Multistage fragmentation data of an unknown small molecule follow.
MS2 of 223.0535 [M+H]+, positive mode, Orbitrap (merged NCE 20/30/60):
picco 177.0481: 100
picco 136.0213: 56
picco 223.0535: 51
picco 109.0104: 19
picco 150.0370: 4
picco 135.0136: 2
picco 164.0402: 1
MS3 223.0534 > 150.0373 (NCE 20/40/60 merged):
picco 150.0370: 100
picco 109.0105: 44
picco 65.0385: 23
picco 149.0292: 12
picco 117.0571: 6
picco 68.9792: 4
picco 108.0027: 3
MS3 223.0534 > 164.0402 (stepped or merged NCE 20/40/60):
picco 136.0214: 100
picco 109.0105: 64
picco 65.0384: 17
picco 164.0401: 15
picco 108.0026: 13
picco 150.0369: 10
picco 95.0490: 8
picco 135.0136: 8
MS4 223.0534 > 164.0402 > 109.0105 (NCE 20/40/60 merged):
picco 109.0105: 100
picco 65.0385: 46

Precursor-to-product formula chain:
C10H11N2O2S+ -(C2H3O2)-> C8H8N2S+
Question: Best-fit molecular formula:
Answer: C10H10N2O2S
Question: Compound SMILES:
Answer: CN(CC(=O)O)c1nc2ccccc2s1
